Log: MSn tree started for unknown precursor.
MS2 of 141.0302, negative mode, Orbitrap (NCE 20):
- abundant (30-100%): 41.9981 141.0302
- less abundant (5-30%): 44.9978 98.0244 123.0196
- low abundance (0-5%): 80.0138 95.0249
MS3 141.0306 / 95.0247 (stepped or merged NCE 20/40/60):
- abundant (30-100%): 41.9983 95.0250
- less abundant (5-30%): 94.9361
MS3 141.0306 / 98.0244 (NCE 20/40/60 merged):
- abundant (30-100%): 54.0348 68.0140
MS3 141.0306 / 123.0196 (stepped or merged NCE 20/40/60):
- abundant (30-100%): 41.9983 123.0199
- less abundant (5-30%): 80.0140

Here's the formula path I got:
C5H5N2O3-, minus CH2O2 gives C4H3N2O-
C5H5N2O3-, minus CHNO gives C4H4NO2-
C5H5N2O3-, minus H2O gives C5H3N2O2-
Q: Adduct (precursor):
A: [M-H]-
Q: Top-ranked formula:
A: C5H6N2O3
Q: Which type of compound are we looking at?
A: Organoheterocyclic compounds > Diazines > Pyrimidines and pyrimidine derivatives
Q: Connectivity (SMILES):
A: O=c1[nH]cc(CO)c(=O)[nH]1
Q: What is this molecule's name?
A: 5-Hydroxymethyluracil
